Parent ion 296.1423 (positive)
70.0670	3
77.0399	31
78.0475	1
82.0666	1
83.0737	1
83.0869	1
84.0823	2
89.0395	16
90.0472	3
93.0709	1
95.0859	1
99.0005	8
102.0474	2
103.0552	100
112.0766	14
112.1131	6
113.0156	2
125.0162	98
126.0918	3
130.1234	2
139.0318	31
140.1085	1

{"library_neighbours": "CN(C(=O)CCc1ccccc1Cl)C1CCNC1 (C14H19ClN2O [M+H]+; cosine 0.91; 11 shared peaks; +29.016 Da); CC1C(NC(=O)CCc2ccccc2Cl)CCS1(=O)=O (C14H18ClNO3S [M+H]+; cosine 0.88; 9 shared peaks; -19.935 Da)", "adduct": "[M+H]+", "neutral_mass": "295.1339", "formula": "C16H22ClNO2", "fragments": "139.0318 C8H8Cl+, 125.0162 C7H6Cl+, 103.0552 C8H7+", "diagnostic_ions": "125.0162 = chlorobenzyl; 77.0399 = phenyl; 70.0670 = pyrrolinium (proline/pyrrolidine immonium)", "name": "3-(3-chlorophenyl)-1-[3-(3-hydroxypropyl)pyrrolidin-1-yl]propan-1-one", "smiles": "O=C(CCc1cccc(Cl)c1)N1CCC(CCCO)C1", "instrument": "Bruker timsTOF Pro 2", "collision_energy": "60 eV", "ccs": "252.8"}
